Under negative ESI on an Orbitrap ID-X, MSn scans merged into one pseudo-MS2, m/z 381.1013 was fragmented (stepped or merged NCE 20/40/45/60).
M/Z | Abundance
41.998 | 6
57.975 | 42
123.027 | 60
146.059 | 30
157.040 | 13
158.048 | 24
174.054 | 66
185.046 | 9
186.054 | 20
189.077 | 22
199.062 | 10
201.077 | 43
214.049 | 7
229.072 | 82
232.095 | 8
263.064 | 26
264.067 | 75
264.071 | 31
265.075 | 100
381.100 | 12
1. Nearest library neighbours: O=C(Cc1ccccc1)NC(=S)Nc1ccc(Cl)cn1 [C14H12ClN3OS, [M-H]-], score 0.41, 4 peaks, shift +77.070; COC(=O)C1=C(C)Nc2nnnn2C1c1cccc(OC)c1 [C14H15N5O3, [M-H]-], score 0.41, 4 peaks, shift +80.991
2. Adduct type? [M-H]-
3. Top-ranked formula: C19H18N4O3S
4. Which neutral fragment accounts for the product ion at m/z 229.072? C8H8OS
5. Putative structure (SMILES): c12c(NC(=O)c3ccccc3SC)nn(C)c1NC(=O)CC2c1ccco1
